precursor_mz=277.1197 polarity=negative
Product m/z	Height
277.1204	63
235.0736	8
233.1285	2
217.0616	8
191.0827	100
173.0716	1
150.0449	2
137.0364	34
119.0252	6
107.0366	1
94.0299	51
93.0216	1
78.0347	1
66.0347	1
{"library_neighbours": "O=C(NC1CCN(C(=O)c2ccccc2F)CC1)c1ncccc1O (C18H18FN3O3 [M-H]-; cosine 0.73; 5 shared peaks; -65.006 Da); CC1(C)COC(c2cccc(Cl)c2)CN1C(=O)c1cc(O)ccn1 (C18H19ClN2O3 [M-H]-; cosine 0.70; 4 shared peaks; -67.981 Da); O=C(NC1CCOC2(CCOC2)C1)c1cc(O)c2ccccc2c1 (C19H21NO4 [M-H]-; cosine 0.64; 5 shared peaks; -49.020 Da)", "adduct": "[M-H]-", "neutral_mass": "278.1267", "formula": "C14H18N2O4", "fragments": "191.0827 C10H11N2O2-; 137.0364 C6H5N2O2-; 94.0299 C5H4NO-", "smiles": "CC(C)Oc1cccnc1C(=O)N1CCC(C(=O)O)C1", "instrument": "Bruker timsTOF Pro 2", "collision_energy": "stepped 20/40/60 eV", "ccs": "163.2"}
